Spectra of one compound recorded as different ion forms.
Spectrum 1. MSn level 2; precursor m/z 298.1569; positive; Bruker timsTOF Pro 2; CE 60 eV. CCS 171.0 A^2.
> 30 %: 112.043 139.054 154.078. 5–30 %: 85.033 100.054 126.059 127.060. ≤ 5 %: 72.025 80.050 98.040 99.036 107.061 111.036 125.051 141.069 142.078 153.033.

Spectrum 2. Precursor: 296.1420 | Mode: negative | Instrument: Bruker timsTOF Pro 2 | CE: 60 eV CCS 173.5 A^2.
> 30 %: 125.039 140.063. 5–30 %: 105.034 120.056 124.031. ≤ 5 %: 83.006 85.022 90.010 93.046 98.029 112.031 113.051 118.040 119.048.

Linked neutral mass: 297.1496 from 298.1569 as [M+H]+, 297.1493 from 296.1420 as [M-H]-
1. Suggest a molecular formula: C14H20FN3O3
2. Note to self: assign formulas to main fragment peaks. from the [M+H]+ precursor, 154.078 C7H9FN3+, 142.078 C6H9FN3+, 126.059 C6H7FN2+, 125.051 C6H6FN2+, 112.043 C5H5FN2+
3. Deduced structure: CCc1ncnc(NCC(C(=O)O)C2CCOCC2)c1F
4. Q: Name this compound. 3-[(6-ethyl-5-fluoropyrimidin-4-yl)amino]-2-(oxan-4-yl)propanoic acid
